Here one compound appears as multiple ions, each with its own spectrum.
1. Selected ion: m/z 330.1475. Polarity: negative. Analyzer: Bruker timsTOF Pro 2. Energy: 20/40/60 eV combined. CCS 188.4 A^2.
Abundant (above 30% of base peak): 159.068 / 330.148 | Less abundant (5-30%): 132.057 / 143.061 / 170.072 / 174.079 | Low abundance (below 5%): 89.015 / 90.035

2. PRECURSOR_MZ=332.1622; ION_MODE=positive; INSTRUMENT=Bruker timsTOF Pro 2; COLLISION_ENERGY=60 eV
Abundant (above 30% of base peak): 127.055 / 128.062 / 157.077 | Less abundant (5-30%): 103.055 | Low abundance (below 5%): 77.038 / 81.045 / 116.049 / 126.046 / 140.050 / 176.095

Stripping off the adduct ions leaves 331.1548 from 330.1475 as [M-H]-; 331.1549 from 332.1622 as [M+H]+.
1. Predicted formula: C18H17N7
2. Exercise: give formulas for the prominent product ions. from the [M-H]- precursor, 174.079 C8H8N5-, 170.072 C10H8N3-, 159.068 C8H7N4-, 143.061 C9H7N2-
3. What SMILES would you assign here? c1cc(-c2ccc(CNc3ccc4nnc(C5CC5)n4n3)cc2)[nH]n1
4. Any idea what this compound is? 3-cyclopropyl-N-{[4-(1H-pyrazol-5-yl)phenyl]methyl}-[1,2,4]triazolo[4,3-b]pyridazin-6-amine
